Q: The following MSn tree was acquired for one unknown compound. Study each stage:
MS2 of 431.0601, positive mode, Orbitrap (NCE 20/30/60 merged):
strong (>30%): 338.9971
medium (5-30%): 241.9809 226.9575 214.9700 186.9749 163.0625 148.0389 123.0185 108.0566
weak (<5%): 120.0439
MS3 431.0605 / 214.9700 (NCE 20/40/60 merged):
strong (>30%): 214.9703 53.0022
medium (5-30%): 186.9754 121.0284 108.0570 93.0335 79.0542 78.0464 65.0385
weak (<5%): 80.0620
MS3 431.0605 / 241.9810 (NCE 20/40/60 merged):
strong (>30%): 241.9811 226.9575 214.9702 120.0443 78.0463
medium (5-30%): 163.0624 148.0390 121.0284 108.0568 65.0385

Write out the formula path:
C20H20BrN2O4+, minus C12H12N2O2 gives C8H8BrO2+
C20H20BrN2O4+, minus C11H11NO2 gives C9H9BrNO2+
Question: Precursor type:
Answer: [M+H]+
Question: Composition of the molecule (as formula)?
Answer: C20H19BrN2O4
Question: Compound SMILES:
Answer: COc1cc(OC)c(C=NN2C(=O)C3C(C2=O)C2C=CC3C23CC3)cc1Br
